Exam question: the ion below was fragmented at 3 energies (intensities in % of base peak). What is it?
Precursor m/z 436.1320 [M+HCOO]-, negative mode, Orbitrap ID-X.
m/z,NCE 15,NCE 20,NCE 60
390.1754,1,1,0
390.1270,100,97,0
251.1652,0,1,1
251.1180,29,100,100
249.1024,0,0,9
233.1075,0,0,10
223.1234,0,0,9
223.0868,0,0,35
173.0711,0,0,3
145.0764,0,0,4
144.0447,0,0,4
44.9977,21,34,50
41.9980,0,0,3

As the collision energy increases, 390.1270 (C22H20N3O2S-) gives way to 251.1180 (C16H15N2O-) as the dominant ion.
Give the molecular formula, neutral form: C22H21N3O2S. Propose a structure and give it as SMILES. O=C(NCc1cccs1)Nc1ccc2c(c1)N(C(=O)c1ccccc1)CCC2.
